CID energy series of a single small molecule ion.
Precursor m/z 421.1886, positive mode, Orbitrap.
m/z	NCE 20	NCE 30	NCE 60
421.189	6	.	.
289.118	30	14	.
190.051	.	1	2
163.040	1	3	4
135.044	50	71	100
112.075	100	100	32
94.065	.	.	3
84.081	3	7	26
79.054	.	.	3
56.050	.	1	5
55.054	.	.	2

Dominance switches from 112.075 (C6H10NO+) to 135.044 (C8H7O2+) across the collision energy range.
Ionized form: [M+H]+
Fragmentation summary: 135.044 C8H7O2+, 112.075 C6H10NO+, 84.081 C5H10N+
Composition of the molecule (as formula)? C23H24N4O4
SMILES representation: Cc1ccccc1-c1noc(N2CCC(C(=O)NCc3ccc4c(c3)OCO4)CC2)n1
What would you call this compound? N-[(2H-1,3-BENZODIOXOL-5-YL)METHYL]-1-[3-(2-METHYLPHENYL)-1,2,4-OXADIAZOL-5-YL]PIPERIDINE-4-CARBOXAMIDE
